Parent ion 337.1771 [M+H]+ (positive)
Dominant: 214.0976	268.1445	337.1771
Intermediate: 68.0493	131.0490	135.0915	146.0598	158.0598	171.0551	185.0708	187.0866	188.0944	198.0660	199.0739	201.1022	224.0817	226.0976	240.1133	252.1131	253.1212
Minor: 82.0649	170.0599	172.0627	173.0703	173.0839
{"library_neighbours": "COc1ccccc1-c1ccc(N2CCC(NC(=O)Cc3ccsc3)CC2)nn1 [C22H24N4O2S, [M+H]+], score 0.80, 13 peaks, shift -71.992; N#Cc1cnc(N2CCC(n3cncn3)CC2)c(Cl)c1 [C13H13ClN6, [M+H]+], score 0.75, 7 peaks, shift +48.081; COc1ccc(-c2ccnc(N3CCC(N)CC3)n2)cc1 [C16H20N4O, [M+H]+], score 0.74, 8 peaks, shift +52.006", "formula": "C18H20N6O", "smiles": "COc1ccccc1-c1ccc(N2CCC(n3ccnn3)CC2)nn1", "name": "3-(2-methoxyphenyl)-6-[4-(1H-1,2,3-triazol-1-yl)piperidin-1-yl]pyridazine", "instrument": "Orbitrap ID-X", "collision_energy": "NCE 20/30/60 merged"}
